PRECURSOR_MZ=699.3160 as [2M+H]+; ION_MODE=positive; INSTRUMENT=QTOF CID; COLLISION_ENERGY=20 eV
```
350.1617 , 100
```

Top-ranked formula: C19H19N5O2.
